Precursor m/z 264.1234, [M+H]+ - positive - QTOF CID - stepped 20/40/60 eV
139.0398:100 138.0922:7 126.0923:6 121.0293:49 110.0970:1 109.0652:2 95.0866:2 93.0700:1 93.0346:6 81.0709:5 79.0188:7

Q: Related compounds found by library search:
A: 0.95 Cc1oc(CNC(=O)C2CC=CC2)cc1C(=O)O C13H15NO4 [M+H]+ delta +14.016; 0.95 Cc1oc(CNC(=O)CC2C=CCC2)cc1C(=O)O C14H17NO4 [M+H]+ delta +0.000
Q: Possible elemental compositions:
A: C14H17NO4 (+1.4 ppm), C12H19F2NOS (+2.2 ppm), C11H18FNO5 (-3.0 ppm), C15H13N5 (-3.7 ppm), C9H18ClN5O2 (+4.6 ppm); 14 CHNOPSFCl formulas within 10 ppm
Q: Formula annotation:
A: C14H17NO4
Q: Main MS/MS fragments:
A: 139.0398 C7H7O3+; 138.0922 C8H12NO+; 126.0923 C7H12NO+; 121.0293 C7H5O2+; 79.0188 C5H3O+
Q: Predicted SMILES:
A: C1C=CCC(C(=O)NCc2cc(C(=O)O)c(C)o2)C1
